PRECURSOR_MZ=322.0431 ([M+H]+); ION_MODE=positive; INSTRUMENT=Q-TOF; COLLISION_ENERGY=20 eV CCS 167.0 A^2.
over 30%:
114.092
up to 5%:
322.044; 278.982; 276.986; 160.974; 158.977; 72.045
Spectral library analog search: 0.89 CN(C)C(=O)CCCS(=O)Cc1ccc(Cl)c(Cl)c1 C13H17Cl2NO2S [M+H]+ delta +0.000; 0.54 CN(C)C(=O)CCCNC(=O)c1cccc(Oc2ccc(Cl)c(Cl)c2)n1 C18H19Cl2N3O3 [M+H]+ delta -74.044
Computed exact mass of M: 321.0357
Candidate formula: C13H17Cl2NO2S
Groups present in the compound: amide, benzene ring, aryl chloride
Assigned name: 4-[(2,5-dichlorophenyl)methanesulfinyl]-N,N-dimethylbutanamide
Can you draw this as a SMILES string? CN(C)C(=O)CCCS(=O)Cc1cc(Cl)ccc1Cl
